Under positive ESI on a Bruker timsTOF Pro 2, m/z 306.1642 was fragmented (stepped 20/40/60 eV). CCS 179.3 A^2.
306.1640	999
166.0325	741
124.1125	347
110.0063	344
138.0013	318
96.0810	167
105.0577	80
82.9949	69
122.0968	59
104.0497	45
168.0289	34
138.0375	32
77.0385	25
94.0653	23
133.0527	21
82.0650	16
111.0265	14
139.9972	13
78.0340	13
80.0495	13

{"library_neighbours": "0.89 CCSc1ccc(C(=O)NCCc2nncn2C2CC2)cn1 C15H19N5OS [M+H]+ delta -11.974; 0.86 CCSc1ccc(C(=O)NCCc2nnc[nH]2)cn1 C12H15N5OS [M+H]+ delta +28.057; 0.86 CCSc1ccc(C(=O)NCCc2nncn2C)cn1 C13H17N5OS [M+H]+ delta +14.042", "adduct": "[M+H]+", "candidate_formulas": "C10H22F3N3O4 (+2.2 ppm), C16H23N3OS (+2.4 ppm), C12H23N3O6 (-5.8 ppm), C13H21F2N3O3 (+6.0 ppm); 23 CHNOPSFCl formulas within 10 ppm", "formula": "C16H23N3OS", "rdbe": "7", "smiles": "CCSc1ccc(C(=O)NC2CCN3CCCCC23)cn1"}
